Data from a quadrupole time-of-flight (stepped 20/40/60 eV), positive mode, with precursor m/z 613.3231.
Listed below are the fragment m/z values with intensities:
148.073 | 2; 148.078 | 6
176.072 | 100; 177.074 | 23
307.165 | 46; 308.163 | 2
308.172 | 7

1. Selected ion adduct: [2M+H]+
2. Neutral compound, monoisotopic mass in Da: 306.1580
3. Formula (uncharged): C16H22N2O4
4. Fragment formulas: 307.165 C16H23N2O4+; 176.072 C10H10NO2+; 148.078 C9H10NO+
5. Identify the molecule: (2S)-2-[(5-acetamido-2-methylphenyl)formamido]hexanoic acid
6. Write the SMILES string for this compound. CCCCC(NC(=O)c1cc(NC(C)=O)ccc1C)C(=O)O
